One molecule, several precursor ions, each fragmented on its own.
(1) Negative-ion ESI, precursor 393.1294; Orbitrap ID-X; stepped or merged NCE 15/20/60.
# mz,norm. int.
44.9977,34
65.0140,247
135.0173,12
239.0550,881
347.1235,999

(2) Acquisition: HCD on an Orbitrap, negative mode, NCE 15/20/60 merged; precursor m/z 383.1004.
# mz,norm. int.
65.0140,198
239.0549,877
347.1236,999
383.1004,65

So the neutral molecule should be 348.1312 from 393.1294 as [M+HCOO]-, 348.1310 from 383.1004 as [M+Cl]-.
FORMULA: C16H15F3N6
FRAGMENTS: from the [M+Cl]- precursor, 347.1236 C16H14F3N6-, 239.0549 C10H6F3N4-
SMILES: n1c(NCc2cnn(C)c2C)cc(C(F)(F)F)nc1-c1cccnc1
